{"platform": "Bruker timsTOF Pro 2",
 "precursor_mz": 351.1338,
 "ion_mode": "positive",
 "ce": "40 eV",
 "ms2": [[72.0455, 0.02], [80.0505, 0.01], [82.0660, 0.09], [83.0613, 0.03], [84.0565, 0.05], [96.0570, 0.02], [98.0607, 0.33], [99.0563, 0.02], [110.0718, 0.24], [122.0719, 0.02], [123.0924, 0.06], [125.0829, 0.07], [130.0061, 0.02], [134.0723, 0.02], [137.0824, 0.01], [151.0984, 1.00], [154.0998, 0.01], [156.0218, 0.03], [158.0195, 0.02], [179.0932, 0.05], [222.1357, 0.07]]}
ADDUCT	[M+H]+
FORMULA	C15H19ClN6O2
SMILES	n1nc(C)n2c1CN(C)C(C(=O)NCCOc1ccc(Cl)cn1)C2
